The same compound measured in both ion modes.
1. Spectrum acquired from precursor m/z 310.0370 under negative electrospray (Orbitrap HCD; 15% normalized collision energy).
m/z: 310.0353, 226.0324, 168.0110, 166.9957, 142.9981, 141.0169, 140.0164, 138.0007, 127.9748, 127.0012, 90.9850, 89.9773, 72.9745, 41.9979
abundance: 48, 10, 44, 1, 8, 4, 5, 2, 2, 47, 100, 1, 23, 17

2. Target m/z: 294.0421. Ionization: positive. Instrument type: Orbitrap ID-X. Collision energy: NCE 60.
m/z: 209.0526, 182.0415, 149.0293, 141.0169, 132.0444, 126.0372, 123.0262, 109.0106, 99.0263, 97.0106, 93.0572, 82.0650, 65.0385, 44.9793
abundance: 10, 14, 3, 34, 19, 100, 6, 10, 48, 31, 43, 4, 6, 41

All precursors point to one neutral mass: 311.0443 from 310.0370 as [M-H]-, 311.0454 from 294.0421 as [M+H-H2O]+.
Q: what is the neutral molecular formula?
C14H14FNO2S2
Q: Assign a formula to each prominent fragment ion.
from the [M-H]- precursor, 168.0110 C7H6NO2S-; 141.0169 C7H6FS-; 127.0012 C6H4FS-; 72.9745 C2HOS-; 41.9979 CNO-
Connectivity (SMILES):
O=C(CSc1ccc(F)cc1)NCC(O)c1ccsc1
